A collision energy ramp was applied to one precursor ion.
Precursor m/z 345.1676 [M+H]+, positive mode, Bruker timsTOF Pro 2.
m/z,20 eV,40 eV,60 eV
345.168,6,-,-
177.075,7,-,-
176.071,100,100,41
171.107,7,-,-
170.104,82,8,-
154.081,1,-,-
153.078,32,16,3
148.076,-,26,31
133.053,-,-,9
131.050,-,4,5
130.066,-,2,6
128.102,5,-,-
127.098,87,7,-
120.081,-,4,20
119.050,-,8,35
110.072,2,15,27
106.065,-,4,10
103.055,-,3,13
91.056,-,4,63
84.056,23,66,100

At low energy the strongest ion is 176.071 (C10H10NO2+), but at high energy 84.056 (C3H6N3+) outgrows it.
1. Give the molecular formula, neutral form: C16H20N6O3
2. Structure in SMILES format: CC(NC(=O)NC(C)c1nncn1C)c1ccc2c(c1)NC(=O)CO2
